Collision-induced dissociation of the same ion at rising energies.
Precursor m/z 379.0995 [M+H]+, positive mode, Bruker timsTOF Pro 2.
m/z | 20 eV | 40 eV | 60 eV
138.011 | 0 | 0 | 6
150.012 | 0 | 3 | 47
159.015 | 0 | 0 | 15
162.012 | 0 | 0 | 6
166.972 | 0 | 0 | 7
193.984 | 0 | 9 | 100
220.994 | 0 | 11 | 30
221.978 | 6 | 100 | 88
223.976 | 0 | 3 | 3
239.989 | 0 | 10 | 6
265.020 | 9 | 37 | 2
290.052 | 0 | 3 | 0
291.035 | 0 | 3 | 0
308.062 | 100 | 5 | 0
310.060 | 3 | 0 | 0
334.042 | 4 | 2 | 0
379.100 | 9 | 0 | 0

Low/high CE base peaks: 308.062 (C14H15ClN3OS+) / 193.984 (C9H5ClNS+).
Fragments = 308.062 C14H15ClN3OS+; 265.020 C12H10ClN2OS+; 221.978 C10H5ClNOS+; 220.994 C10H6ClN2S+; 193.984 C9H5ClNS+; 159.015 C9H5NS+
Formula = C17H19ClN4O2S
Name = 4-[2-(4-chlorophenyl)-1,3-thiazole-4-carbonyl]-N-ethylpiperazine-1-carboxamide
Smiles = CCNC(=O)N1CCN(C(=O)c2csc(-c3ccc(Cl)cc3)n2)CC1
